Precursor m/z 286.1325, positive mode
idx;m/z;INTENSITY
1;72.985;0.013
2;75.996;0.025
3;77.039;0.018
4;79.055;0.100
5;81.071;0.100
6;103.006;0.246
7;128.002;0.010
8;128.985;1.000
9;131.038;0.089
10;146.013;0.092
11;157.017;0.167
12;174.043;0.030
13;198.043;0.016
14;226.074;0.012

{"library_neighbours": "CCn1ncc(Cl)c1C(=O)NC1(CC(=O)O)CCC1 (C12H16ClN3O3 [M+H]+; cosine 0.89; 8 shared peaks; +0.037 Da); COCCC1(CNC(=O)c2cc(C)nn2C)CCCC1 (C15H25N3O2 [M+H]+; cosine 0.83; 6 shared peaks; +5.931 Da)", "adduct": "[M+H]+", "formula": "C13H20ClN3O2", "precursor_ion": "C13H21ClN3O2+", "groups": "amide, methoxy, pyrazole, aryl chloride", "smiles": "CCn1ncc(Cl)c1C(=O)NC1(CCOC)CCC1", "instrument": "Bruker timsTOF Pro 2", "collision_energy": "40 eV", "ccs": "165.8"}
